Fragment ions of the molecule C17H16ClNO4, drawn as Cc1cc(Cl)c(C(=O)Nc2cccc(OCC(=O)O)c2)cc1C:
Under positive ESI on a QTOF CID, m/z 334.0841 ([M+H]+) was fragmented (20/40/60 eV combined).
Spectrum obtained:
77.039 10
103.055 21
139.031 19
167.026 100
288.079 7
334.085 19
CCS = 177.6
